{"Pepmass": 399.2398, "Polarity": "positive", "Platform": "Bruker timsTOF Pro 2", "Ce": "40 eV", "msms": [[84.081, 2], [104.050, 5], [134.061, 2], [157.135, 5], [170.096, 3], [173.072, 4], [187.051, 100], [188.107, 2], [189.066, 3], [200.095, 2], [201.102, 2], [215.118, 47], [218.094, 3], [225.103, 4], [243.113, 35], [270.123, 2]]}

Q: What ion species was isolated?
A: [M+H]+
Q: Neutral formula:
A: C22H30N4O3
Q: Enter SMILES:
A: CC(=O)N(C)C1CCN(C(=O)c2nn(-c3ccccc3)cc2OCC(C)C)CC1
Q: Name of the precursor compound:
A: N-methyl-N-{1-[4-(2-methylpropoxy)-1-phenyl-1H-pyrazole-3-carbonyl]piperidin-4-yl}acetamide
